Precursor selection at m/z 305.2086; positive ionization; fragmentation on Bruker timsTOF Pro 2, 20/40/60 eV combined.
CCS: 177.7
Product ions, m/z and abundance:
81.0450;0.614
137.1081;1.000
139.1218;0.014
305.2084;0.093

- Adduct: [M+H]+
- Possible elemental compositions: C15H24N6O (+0.5 ppm), C15H32N2S2 (+2.1 ppm), C14H28N2O5 (+4.9 ppm), C17H33ClS (+7.1 ppm); 13 CHNOPSFCl formulas within 10 ppm
- Identify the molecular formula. C15H24N6O
- Number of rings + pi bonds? 7
- Translate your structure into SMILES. C(C(C)C)n1cc(CN2CC(OC)C(c3c[nH]nn3)C2)cn1
